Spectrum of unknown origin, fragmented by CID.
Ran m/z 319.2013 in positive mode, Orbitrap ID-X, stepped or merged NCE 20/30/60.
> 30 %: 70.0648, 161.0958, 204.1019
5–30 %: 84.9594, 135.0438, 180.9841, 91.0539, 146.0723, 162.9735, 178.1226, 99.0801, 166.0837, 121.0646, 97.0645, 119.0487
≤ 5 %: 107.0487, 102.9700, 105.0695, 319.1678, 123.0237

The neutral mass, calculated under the [M+H]+ assumption, is 319.2013 - 1.0073 = 318.1940 Da.
Neutral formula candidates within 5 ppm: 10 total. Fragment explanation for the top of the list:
C18H26N2O3 -1.0 ppm, 81%
C13H27ClN6O +1.7 ppm, 51%
C11H26N8OS -3.2 ppm, 59%
C11H23FN8O2 +3.8 ppm, 62%
Fragment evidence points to C18H26N2O3; deviation -1.0 ppm, 7 rings plus double bonds.
Taking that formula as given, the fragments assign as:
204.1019 C12H14NO2+, loss of C6H13NO
178.1226 C11H16NO+, loss of C7H11NO2
161.0958 C11H13O+, loss of C7H14N2O2
146.0723 C10H10O+, loss of C8H17N2O2
99.0801 C6H11O+, loss of C12H16N2O2
91.0539 C7H7+, loss of C11H20N2O3; benzyl/tropylium
70.0648 C4H8N+, loss of C14H19NO3; pyrrolinium (proline/pyrrolidine immonium)
Which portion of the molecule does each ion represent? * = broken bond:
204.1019 *C(=O)N1CCCC1c1ccc(OC)cc1
178.1226 *N1CCCC1c1ccc(OC)cc1
161.0958 *CCCC(*)c1ccc(OC)cc1
146.0723 *CCC(*)c1ccc(OC)cc1
Record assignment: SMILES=COc1ccc(C2CCCN2C(=O)NCC2CCOCC2)cc1; formula=C18H26N2O3
Isomers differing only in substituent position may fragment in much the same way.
